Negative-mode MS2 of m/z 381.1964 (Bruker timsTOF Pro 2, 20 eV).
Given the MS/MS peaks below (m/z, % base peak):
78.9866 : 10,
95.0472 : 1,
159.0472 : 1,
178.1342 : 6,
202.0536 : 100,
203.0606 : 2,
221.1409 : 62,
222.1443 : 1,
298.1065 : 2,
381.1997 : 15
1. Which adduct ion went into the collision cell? [M-H]-
2. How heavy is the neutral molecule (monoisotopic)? 382.2039
3. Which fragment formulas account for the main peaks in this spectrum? 221.1409 C11H17N4O-; 202.0536 C8H12NO3S-; 178.1342 C10H16N3-; 78.9866 CH3O2S-
4. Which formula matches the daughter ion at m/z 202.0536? C8H12NO3S-
5. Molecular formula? C18H30N4O3S
6. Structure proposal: Cc1cc(NC(=O)NC2CCCCC2S(C)(=O)=O)nn1C1CCCCC1
